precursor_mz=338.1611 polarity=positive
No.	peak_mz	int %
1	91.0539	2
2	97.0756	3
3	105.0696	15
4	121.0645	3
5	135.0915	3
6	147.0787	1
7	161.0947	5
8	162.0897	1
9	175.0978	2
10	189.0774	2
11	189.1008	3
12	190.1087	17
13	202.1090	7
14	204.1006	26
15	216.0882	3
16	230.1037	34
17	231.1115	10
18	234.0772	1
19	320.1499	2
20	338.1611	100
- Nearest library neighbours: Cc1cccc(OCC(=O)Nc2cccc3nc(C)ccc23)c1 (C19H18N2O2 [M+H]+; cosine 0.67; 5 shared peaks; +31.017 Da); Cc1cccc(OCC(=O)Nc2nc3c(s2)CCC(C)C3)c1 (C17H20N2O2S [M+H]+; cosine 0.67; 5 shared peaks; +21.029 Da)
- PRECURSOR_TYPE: [M+H]+
- From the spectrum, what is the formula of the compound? C18H19N5O2
- Assigned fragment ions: 230.1037 C11H12N5O+; 202.1090 C10H12N5+; 190.1087 C9H12N5+; 189.1008 C9H11N5+; 105.0696 C8H9+; 97.0756 C5H9N2+
- Structure, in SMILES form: N(C(=O)COc1ccccc1C)c1cc(-n2nc(C)cc2C)ncn1
- Instrument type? Orbitrap ID-X
- Energy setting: stepped or merged NCE 20/30/60
